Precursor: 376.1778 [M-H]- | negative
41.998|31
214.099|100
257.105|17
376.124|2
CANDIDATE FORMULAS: C21H23N5O2 (-0.3 ppm), C16H24ClN9 (+2.0 ppm), C12H29ClFN5O5 (+2.5 ppm); 29 CHNOPSFCl formulas within 5 ppm
FORMULA: C21H23N5O2
DIAGNOSTIC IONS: 41.998 = cyanate
RDBE: 13
SMILES: Cc1cnccc1CCNC(=O)Nc1cccc(-c2n[nH]c3c2COCC3)c1
INSTRUMENT: Orbitrap ID-X
COLLISION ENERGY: 20% (normalized)
